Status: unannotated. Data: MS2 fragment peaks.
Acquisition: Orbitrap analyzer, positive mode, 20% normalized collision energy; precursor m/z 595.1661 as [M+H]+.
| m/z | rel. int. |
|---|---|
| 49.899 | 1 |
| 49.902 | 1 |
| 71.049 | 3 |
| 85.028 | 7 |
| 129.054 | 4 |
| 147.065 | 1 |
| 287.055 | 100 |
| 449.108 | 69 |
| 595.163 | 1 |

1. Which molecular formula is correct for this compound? C27H30O15
2. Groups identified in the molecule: phenol; alcohol; glycoside; benzene ring
3. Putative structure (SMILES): c1c(-c2ccc(O)c(O)c2)oc2cc(OC3OC(COC4OC(C)C(O)C(O)C4O)C(O)C(O)C3O)cc(O)c2c1=O
4. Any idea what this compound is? Luteolin 7-rutinoside
